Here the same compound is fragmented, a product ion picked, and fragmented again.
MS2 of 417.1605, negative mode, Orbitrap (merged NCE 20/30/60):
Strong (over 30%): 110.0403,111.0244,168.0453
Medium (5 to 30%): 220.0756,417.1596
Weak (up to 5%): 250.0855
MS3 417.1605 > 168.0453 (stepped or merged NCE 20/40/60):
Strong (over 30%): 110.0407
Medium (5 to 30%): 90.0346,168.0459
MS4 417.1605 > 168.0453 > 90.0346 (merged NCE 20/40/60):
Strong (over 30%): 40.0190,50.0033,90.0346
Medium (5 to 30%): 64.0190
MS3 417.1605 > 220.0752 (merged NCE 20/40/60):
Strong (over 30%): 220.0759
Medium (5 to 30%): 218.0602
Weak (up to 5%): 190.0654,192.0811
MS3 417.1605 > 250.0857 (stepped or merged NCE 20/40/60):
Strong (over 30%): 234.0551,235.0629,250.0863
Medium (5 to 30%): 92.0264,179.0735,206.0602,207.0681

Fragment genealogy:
C25H22FN2O3- -(C14H16FNO2)-> C11H6NO-
C25H22FN2O3- -(C10H12FNO2)-> C15H10NO-
C25H22FN2O3- -(C9H10FNO)-> C16H12NO2-
What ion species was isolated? [M-H]-
What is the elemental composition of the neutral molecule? C25H23FN2O3
Annotated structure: N(CC(c1ccc(OC)cc1)c1c[nH]c2ccccc12)C(=O)COc1ccc(F)cc1
